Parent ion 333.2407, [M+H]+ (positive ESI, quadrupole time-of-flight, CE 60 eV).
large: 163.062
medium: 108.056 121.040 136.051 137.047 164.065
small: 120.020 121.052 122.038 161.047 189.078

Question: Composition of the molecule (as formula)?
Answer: C17H28N6O
Question: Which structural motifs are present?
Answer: secondary amine, urea, piperazine, pyrimidine
Question: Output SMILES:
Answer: CC1(C)C(CNC(=O)Nc2cnc(N3CCNCC3)nc2)C1(C)C
